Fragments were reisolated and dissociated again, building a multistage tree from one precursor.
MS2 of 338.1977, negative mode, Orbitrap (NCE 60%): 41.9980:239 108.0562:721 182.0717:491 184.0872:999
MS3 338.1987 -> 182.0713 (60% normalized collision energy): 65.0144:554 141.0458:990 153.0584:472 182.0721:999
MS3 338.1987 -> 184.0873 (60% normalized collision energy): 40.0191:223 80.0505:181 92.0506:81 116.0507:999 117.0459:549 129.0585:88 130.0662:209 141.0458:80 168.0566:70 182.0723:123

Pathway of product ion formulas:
C19H24N5O- -(C8H16N2O)-> C11H8N3-
C19H24N5O- -(C8H14N2O)-> C11H10N3-
Adduct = [M-H]-
Formula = C19H25N5O
Smiles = Cc1ccc(Nc2cccc(C(=O)NCC3(C)CCNCC3)c2)nn1
Name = N-[(4-methylpiperidin-4-yl)methyl]-3-[(6-methylpyridazin-3-yl)amino]benzamide
